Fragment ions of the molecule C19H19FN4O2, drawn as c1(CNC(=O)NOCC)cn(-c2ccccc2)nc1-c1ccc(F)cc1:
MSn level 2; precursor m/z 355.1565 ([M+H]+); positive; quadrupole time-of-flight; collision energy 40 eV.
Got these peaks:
Strong:
266.109, 251.098, 294.104
Medium:
239.098, 163.068, 148.056, 250.090, 145.077, 175.067, 249.082, 147.049, 190.078
Ion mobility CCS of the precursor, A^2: 189.4
